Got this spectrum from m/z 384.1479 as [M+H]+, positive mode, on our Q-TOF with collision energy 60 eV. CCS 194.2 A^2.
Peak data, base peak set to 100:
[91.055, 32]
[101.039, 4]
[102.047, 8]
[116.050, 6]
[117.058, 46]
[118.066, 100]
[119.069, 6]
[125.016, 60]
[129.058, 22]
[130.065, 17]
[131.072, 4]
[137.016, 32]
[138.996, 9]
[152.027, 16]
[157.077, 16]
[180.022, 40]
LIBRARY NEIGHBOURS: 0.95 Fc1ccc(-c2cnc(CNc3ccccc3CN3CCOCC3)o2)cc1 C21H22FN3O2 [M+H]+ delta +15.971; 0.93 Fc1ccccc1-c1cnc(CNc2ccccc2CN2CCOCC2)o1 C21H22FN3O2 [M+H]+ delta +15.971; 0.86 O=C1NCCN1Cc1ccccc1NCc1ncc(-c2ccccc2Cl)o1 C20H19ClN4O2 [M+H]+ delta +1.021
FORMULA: C21H22ClN3O2
DIAGNOSTIC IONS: 125.016 = chlorobenzyl, 91.055 = benzyl/tropylium
RDBE: 12
SMILES: Clc1ccc(-c2cnc(CNc3ccccc3CN3CCOCC3)o2)cc1
